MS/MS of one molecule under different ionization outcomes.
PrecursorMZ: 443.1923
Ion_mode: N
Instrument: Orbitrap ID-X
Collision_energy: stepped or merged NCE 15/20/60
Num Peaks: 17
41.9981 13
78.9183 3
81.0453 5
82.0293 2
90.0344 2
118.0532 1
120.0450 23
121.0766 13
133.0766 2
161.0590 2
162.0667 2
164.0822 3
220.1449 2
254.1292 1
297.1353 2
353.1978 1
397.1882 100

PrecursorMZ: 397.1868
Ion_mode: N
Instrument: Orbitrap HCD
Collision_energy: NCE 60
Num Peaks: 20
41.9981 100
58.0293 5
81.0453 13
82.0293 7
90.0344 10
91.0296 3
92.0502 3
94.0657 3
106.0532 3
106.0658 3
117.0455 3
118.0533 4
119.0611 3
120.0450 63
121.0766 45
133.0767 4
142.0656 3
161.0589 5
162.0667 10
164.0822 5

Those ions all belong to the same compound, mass 398.1941 from 443.1923 as [M+HCOO]-, 398.1941 from 397.1868 as [M-H]-.
- Molecular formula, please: C21H26N4O4
- Which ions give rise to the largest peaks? from the [M+HCOO]- precursor, 397.1882 C21H25N4O4-; 121.0766 C7H9N2-; 120.0450 C7H6NO-; 81.0453 C4H5N2-; 41.9981 CNO-
- Structure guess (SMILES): O=C(O)c1cccc(C(=O)NCC2CC(=O)N(C(C)(C)C)C2c2cnn(C)c2)c1
